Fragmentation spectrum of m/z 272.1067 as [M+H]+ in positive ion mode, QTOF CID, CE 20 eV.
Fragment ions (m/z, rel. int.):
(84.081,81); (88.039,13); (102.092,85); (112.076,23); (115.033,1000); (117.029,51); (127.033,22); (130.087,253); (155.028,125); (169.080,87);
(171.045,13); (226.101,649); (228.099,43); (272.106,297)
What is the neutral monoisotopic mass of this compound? 271.0991. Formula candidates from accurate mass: C11H17N3O3S (+1.3 ppm), C6H18ClN7OS (+4.5 ppm), C13H18ClNO3 (+7.0 ppm), C11H14FN3O4 (+9.6 ppm); 27 CHNOPSFCl formulas within 10 ppm. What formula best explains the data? C11H17N3O3S. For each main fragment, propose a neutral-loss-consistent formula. 226.101 C10H16N3OS+, 155.028 C6H7N2OS+, 130.087 C6H12NO2+, 115.033 C4H7N2S+, 102.092 C5H12NO+. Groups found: carboxylic acid, amide, secondary amine, thiazole. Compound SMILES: CCCC(NCC(=O)Nc1nc(C)cs1)C(=O)O. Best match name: 2-({[(4-methyl-1,3-thiazol-2-yl)carbamoyl]methyl}amino)pentanoic acid.
